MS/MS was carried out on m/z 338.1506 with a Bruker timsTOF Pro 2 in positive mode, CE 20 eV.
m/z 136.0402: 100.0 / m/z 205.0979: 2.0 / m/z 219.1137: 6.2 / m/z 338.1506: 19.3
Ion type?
[M+H]+
Possible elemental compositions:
C19H19N3O3 (+2.0 ppm), C14H28ClN3S2 (+5.9 ppm), C9H20ClF4N7 (+8.4 ppm), C14H17F2N7O (-8.7 ppm), C12H24N3O6P (+9.1 ppm); 49 CHNOPSFCl formulas within 10 ppm
Molecular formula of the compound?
C19H19N3O3
What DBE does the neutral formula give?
12
Give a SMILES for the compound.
COc1ccc(C(=O)N2CCCCC2c2nc3ccccc3o2)cn1
